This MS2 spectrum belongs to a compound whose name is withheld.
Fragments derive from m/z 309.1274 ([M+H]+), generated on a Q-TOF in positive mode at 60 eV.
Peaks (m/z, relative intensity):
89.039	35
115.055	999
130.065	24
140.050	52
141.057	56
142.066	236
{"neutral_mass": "308.1195", "fragments": "142.066 C10H8N+, 140.050 C10H6N+", "formula": "C15H20N2O3S", "rdbe": "7", "groups": "alcohol; sulfonamide; benzene ring; pyridine", "smiles": "c1cc2cccc(S(=O)(=O)NC(CC)CCO)c2nc1C"}
